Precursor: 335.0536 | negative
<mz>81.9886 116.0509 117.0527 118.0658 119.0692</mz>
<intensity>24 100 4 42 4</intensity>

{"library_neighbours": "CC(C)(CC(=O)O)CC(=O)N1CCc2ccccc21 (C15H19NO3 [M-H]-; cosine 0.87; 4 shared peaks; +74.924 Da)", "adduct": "[M-H]-", "neutral_mass": "336.0602", "formula": "C15H16N2O3S2", "fragments": "118.0658 C8H8N-, 116.0509 C8H6N-, 81.9886 C4H2S-", "smiles": "CC(=O)NCc1ccc(S(=O)(=O)N2CCc3ccccc32)s1", "instrument": "Bruker timsTOF Pro 2", "collision_energy": "60 eV", "ccs": "171.6"}
